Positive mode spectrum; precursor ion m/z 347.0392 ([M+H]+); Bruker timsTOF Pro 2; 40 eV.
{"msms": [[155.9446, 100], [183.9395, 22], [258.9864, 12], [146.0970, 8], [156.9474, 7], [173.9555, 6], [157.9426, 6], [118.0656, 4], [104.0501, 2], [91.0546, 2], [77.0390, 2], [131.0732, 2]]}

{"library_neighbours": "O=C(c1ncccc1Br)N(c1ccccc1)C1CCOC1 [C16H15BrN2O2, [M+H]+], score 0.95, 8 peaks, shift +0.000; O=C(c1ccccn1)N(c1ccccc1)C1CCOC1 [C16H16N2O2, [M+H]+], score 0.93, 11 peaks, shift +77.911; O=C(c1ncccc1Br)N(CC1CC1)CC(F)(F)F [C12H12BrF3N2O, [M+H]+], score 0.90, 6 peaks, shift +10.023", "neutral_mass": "346.0317", "formula": "C16H15BrN2O2", "fragments": "258.9864 C12H8BrN2+; 183.9395 C6H3BrNO+; 155.9446 C5H3BrN+; 146.0970 C10H12N+; 118.0656 C8H8N+", "diagnostic_ions": "77.0390 = phenyl", "smiles": "O=C(c1ccc(Br)cn1)N(c1ccccc1)C1CCOC1"}
